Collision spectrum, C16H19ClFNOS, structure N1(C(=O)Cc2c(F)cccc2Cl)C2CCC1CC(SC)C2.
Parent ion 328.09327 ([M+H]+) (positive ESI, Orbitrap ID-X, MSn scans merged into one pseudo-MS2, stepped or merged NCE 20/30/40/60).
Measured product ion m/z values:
strong (>30%): 67.05408 [C5H7+] 110.09613 [C7H12N+] 143.00558 [C7H5ClF+] 328.09271 [C16H20ClFNOS+]
medium (5-30%): 41.03863 [C3H5+] 65.03849 [C5H5+] 68.04930 [C4H6N+] 69.05719 [C4H7N+] 93.06963 [C7H9+] 158.09953 [C8H16NS+] 280.08965 [C15H16ClFNO+]
weak (<5%): 55.05412 [C4H7+]
